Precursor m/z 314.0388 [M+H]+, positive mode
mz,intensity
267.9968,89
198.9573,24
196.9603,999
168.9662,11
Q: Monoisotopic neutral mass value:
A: 313.0314
Q: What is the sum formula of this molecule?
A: C13H16BrNO3
Q: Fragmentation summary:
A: 267.9968 C11H11BrNO2+, 196.9603 C8H6BrO+
Q: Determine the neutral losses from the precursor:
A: C2H6O (ethanol) to 267.9968
Q: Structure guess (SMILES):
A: CCOC(=O)CCNC(=O)c1ccc(Br)cc1C
Q: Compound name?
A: ethyl 3-[(4-bromo-2-methylphenyl)formamido]propanoate
Q: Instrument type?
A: Bruker timsTOF Pro 2
Q: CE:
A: 20 eV
Q: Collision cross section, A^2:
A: 164.8
